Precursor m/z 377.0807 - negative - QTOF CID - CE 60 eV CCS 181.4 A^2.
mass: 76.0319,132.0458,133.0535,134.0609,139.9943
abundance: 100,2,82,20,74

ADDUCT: [M+HCOO]-
FORMULA: C16H16N2O4S
FRAGMENTS: 139.9943 C6H4O2S-; 133.0535 C8H7NO-; 76.0319 C6H4-
NAME: 4-(3,4-dihydro-2H-1,4-benzoxazine-4-sulfonyl)-N-methylbenzamide
SMILES: CNC(=O)c1ccc(S(=O)(=O)N2CCOc3ccccc32)cc1
